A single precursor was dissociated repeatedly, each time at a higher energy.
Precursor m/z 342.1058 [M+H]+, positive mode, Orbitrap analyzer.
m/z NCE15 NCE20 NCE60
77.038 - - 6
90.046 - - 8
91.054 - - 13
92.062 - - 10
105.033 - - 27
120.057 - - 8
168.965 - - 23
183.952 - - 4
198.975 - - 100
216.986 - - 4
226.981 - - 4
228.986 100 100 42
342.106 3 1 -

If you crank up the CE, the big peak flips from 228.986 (C9H10BrO2+) to 198.975 (C8H8BrO+).
Label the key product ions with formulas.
228.986 C9H10BrO2+; 198.975 C8H8BrO+; 168.965 C7H6Br+; 105.033 C7H5O+; 92.062 C7H8+; 91.054 C7H7+
Formula:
C16H24BrNO2
Give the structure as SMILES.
COc1cc(OC)c(CNC2CCCCCC2)cc1Br
